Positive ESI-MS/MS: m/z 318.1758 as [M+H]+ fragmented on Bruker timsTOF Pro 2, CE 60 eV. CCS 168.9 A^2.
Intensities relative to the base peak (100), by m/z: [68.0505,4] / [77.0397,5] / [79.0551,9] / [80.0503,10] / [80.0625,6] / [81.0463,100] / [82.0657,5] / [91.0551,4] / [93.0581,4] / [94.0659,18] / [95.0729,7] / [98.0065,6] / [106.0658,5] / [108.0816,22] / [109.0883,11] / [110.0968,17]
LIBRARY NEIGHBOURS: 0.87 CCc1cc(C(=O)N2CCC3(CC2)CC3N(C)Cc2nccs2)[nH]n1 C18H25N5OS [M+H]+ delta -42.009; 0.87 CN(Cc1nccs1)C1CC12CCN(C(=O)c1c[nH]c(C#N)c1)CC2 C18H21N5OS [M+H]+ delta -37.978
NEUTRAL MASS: 317.1674
CANDIDATE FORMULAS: C16H23N5S (+3.5 ppm), C13H19N9O (-8.6 ppm), C15H22F3N3O (-9.4 ppm); 21 CHNOPSFCl formulas within 10 ppm
FORMULA: C16H23N5S
GROUPS: tertiary amine; piperidine; pyrazole; thiazole
SMILES: CN(Cc1nccs1)C1CC12CCN(Cc1cc[nH]n1)CC2
